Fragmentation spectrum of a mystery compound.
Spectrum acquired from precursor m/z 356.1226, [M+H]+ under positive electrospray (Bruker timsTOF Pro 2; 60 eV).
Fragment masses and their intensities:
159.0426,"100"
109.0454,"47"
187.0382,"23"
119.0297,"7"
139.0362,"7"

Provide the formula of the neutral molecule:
C16H16F3N3O3
Functional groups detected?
amide; benzene ring; pyrazole; trifluoromethyl
In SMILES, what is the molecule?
Cc1cc(C(F)(F)F)ccc1C(=O)NC1COCC1Oc1cn[nH]c1
Record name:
2-methyl-N-[(3S,4S)-4-(1H-pyrazol-4-yloxy)oxolan-3-yl]-4-(trifluoromethyl)benzamide
